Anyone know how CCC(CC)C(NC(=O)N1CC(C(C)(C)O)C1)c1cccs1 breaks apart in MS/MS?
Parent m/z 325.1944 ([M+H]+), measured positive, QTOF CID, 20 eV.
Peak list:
{"peak_mz": [73.0407, 97.0114, 98.0971, 100.1128, 111.0270, 113.0605, 116.1078, 125.0426, 142.0867, 159.1135, 167.0893, 241.1919, 325.1948], "height": [3, 87, 2, 5, 7, 4, 2, 21, 8, 10, 100, 40, 13]}
